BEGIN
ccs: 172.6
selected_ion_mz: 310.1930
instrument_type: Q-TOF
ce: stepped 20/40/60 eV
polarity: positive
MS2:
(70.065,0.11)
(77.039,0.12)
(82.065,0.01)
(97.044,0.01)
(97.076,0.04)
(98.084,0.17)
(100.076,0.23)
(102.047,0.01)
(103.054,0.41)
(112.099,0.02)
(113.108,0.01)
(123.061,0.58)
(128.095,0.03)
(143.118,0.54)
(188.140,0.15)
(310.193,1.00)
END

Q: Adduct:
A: [M+H]+
Q: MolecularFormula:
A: C16H24FN3O2
Q: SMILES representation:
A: CC(NC(=O)CN1CCN(CCO)CC1)c1ccc(F)cc1
